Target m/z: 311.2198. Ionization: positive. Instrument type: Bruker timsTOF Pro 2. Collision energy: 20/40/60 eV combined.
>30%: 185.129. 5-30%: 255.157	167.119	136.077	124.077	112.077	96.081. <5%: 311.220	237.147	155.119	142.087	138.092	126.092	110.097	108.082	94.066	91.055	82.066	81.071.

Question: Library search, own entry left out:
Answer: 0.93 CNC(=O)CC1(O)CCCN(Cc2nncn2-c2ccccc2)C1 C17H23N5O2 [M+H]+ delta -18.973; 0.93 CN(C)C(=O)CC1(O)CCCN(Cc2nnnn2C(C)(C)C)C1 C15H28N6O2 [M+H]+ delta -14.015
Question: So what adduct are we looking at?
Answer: [M+H]+
Question: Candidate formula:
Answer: C14H26N6O2
Question: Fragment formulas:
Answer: 255.157 C10H19N6O2+; 185.129 C9H17N2O2+; 167.119 C9H15N2O+; 155.119 C8H15N2O+; 136.077 C8H10NO+; 124.077 C7H10NO+; 112.077 C6H10NO+; 96.081 C6H10N+
Question: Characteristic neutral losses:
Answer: C4H8 (butene) to 255.157
Question: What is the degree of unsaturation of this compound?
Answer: 5
Question: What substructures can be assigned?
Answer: amide; alcohol; tertiary amine; piperidine
Question: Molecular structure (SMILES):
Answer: CNC(=O)CC1(O)CCCN(Cc2nnnn2C(C)(C)C)C1
